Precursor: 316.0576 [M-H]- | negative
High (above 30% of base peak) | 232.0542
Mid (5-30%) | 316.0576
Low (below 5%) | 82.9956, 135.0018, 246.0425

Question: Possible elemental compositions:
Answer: C10H7F4N7O (+0.2 ppm), C9H18Cl2FN5S (+1.5 ppm), C15H15N3OS2 (-2.5 ppm), C9H14F3N3O4S (-2.6 ppm); 33 CHNOPSFCl formulas within 5 ppm
Question: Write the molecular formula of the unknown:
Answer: C15H15N3OS2
Question: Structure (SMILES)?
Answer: OC(CNc1nc2cnccc2s1)(c1cccs1)C1CC1
Question: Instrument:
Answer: Orbitrap ID-X
Question: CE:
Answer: 20% (normalized)
